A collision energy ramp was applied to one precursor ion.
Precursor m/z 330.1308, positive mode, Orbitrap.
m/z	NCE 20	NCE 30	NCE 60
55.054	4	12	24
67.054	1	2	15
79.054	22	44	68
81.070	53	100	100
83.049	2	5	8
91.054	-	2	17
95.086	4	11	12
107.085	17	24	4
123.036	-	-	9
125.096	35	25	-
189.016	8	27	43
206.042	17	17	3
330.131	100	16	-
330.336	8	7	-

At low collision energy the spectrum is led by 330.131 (C16H19F3NO3+); at high energy, 81.070 (C6H9+) takes over.
ADDUCT	[M+H]+
FORMULA	C16H18F3NO3
SMILES	O=C(NC1CCC12CCOCC2)c1cccc(OC(F)(F)F)c1
